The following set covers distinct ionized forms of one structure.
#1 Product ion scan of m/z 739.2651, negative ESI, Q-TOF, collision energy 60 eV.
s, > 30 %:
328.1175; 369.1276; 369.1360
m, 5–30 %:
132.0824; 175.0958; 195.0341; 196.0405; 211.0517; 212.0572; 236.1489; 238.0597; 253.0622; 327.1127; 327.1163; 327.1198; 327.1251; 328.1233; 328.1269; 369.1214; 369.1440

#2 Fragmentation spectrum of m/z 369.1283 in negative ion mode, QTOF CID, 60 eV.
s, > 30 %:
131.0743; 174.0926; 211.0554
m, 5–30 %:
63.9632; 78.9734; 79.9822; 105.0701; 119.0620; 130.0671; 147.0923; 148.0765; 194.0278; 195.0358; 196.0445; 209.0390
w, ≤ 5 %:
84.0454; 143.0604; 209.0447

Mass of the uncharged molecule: 370.1362 from 739.2651 as [2M-H]-, 370.1356 from 369.1283 as [M-H]-.
- what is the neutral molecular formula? C20H22N2O3S
- Interpreted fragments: from the [2M-H]- precursor, 369.1276 C20H21N2O3S-, 132.0824 C9H10N-
- Structural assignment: CC(=O)N1CCCc2ccc(S(=O)(=O)NCC3Cc4ccccc43)cc21
- Title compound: 1-acetyl-N-({bicyclo[4.2.0]octa-1,3,5-trien-7-yl}methyl)-1,2,3,4-tetrahydroquinoline-7-sulfonamide
